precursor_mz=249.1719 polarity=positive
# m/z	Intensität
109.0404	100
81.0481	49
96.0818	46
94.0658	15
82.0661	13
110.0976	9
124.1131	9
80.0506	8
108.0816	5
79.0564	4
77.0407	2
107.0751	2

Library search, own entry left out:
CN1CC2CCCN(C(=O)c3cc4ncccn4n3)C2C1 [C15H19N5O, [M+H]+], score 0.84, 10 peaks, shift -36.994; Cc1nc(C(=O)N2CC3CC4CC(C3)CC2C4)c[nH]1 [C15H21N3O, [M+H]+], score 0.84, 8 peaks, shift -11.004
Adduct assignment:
[M+H]+
Mass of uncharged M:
248.1637
Candidate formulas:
C11H25N2O2P (-3.0 ppm), C13H20N4O (+3.7 ppm), C12H25ClN2O (-3.7 ppm), C13H28S2 (+5.6 ppm); 7 CHNOPSFCl formulas within 10 ppm
What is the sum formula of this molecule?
C13H20N4O
Candidate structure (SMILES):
C12CN(C)CCC1CCN2C(=O)c1c[nH]c(C)n1
MS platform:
Bruker timsTOF Pro 2
Collision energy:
60 eV
CCS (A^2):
157.4
